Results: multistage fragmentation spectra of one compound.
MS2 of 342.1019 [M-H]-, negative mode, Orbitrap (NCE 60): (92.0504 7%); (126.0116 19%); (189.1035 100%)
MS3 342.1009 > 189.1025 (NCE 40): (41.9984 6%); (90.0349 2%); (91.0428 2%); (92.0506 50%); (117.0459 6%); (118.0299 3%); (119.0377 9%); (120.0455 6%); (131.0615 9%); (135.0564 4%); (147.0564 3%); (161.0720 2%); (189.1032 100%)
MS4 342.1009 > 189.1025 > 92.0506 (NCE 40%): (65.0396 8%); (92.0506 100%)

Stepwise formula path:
C18H17ClN3O2- -(C7H4ClNO)-> C11H13N2O- -(C5H7NO)-> C6H6N-
What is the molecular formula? C18H18ClN3O2
Structure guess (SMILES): O=C(Nc1ccc(C(=O)N2CCCC2)cc1)Nc1cccc(Cl)c1
What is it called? N-(3-chlorophenyl)-N'-[4-(1-pyrrolidinylcarbonyl)phenyl]urea
